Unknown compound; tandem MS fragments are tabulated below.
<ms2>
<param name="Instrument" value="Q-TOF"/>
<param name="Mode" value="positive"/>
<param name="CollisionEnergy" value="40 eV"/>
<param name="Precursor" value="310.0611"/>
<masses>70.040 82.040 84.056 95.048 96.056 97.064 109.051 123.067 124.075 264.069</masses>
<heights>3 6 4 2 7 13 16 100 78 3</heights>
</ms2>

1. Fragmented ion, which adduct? [M+H]+
2. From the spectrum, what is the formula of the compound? C11H11N5O4S
3. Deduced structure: O=[N+]([O-])c1ccc(S(=O)(=O)N2CCCn3ncnc32)cc1
4. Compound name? 4-(4-nitrobenzenesulfonyl)-4H,5H,6H,7H-[1,2,4]triazolo[1,5-a]pyrimidine
